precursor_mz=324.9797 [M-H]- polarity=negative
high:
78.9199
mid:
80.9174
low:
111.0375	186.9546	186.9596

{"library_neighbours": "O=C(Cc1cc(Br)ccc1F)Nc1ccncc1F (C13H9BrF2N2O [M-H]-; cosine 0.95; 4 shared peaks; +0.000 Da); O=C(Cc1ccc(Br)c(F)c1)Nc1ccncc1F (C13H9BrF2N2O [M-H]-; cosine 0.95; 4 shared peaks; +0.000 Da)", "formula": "C13H9BrF2N2O", "fragments": "186.9546 C7H5BrF-, 78.9199 Br-", "diagnostic_ions": "78.9199 = bromide", "smiles": "c1cc(NC(=O)Cc2cc(F)ccc2Br)c(F)cn1", "instrument": "Bruker timsTOF Pro 2", "collision_energy": "40 eV", "ccs": "161.0"}
